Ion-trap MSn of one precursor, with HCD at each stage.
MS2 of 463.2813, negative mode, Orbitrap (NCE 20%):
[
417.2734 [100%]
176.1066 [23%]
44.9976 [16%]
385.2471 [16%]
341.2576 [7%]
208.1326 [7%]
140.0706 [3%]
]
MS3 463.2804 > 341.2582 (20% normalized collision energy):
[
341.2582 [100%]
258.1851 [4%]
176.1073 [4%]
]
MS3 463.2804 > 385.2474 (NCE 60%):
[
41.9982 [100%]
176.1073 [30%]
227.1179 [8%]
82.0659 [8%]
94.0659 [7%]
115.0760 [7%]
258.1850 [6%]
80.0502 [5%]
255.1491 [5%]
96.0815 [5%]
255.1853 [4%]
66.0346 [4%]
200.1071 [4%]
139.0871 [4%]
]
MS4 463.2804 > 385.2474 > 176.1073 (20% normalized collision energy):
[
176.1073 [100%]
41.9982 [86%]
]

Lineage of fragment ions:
C25H39N2O6- -(C3H6O5)-> C22H33N2O-
C25H39N2O6- -(C2H6O3)-> C23H33N2O3- -(C12H19NO2)-> C11H14NO-
- Precursor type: [M+HCOO]-
- Composition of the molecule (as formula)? C24H38N2O4
- Give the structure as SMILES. COC(=O)C(CC(C)C)NC(=O)C(CC(C)C)NC(=O)c1ccc(C(C)(C)C)cc1
